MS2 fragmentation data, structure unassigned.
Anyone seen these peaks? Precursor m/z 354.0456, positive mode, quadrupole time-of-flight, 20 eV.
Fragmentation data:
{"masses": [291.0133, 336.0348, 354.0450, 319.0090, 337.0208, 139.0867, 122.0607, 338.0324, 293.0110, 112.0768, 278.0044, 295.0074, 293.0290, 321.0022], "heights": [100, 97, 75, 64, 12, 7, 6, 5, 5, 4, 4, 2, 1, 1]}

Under [M+H]+, neutral M equals 354.0456 - 1.0073 = 353.0383 Da.
The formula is C14H16BrN3O3 (+2.3 ppm, RDBE 8).
Explained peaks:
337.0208 C14H14BrN2O3+, loss of ammonia (H3N)
336.0348 C14H15BrN3O2+, loss of water (H2O)
319.0090 C14H12BrN2O2+, loss of H5NO
291.0133 C13H12BrN2O+, loss of CH5NO2
139.0867 C7H11N2O+, loss of C7H6BrNO2
Portions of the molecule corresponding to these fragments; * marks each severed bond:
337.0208 *C(=O)CC1(O)CCCN(c2noc3ccc(Br)cc23)C1
336.0348 *C1(CC(N)=O)CCCN(c2noc3ccc(Br)cc23)C1
319.0090 *C(=O)CC1(*)CCCN(c2noc3ccc(Br)cc23)C1
291.0133 *CC1(*)CCCN(c2noc3ccc(Br)cc23)C1
ID: C(C(N)=O)C1(O)CCCN(c2noc3ccc(Br)cc23)C1  FORMULA: C14H16BrN3O3
